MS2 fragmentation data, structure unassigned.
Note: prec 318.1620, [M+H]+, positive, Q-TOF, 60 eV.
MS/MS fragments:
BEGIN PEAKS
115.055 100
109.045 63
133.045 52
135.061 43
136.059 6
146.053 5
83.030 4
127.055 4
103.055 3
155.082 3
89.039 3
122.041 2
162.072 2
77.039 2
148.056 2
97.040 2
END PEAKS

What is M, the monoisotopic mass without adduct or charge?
317.1540
Give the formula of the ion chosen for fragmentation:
C17H21FN3O2+
Exercise: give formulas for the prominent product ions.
155.082 C7H11N2O2+; 146.053 C10H7F+; 135.061 C9H8F+; 133.045 C9H6F+; 115.055 C9H7+; 109.045 C7H6F+; 103.055 C8H7+
m/z 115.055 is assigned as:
C9H7+
Which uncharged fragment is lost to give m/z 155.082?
C10H10FN
Do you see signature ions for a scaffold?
109.045 = fluorobenzyl
Molecular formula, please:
C17H20FN3O2
Q: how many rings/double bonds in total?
9
What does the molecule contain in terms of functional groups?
secondary amine; benzene ring; aryl fluoride
Connectivity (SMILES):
c1cccc(F)c1C1(NCc2nnc(C3CCCOC3)o2)CC1
